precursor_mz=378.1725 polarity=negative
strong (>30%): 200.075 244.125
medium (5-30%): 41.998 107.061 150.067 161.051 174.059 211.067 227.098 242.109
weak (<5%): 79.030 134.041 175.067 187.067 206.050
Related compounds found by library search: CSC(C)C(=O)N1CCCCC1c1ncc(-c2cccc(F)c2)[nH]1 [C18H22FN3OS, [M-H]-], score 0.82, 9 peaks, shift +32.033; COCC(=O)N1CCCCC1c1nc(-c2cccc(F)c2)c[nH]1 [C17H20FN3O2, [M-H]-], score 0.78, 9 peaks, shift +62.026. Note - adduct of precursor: [M-H]-. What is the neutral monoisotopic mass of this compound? 379.1808. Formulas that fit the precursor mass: C21H22FN5O (-2.8 ppm), C14H27FN5O4P (+3.4 ppm), C15H27ClF5N3 (-4.2 ppm); 32 CHNOPSFCl formulas within 5 ppm. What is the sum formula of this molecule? C21H22FN5O. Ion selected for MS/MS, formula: C21H21FN5O-. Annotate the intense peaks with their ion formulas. 244.125 C14H15FN3-; 227.098 C14H12FN2-; 200.075 C12H9FN2-; 161.051 C9H6FN2-; 41.998 CNO-. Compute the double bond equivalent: 13. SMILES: O=C(CCc1cncnc1)N1CCCCC1c1ncc(-c2cccc(F)c2)[nH]1. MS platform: Orbitrap ID-X. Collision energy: NCE 60.
